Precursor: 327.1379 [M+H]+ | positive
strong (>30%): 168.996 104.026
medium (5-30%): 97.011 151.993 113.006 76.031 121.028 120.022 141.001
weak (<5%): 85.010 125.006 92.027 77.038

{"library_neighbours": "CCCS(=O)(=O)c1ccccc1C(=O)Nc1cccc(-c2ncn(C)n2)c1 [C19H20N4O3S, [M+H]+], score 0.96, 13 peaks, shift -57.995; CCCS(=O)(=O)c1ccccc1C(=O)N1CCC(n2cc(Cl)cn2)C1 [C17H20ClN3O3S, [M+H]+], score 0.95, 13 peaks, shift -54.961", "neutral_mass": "326.1300", "candidate_formulas": "C15H22N2O4S (+1.8 ppm), C9H23N6O3PS (+5.0 ppm), C17H20F2O4 (-7.2 ppm), C12H26N2O4S2 (-8.5 ppm), C13H21F3N2O2S (+9.3 ppm); 53 CHNOPSFCl formulas within 10 ppm", "formula": "C15H22N2O4S", "precursor_ion": "C15H23N2O4S+", "rdbe": "6", "groups": "amide; sulfone; benzene ring", "smiles": "CC(NC(=O)c1ccccc1S(=O)(=O)C(C)C)C(=O)N(C)C", "instrument": "Bruker timsTOF Pro 2", "collision_energy": "60 eV", "ccs": "252.3"}
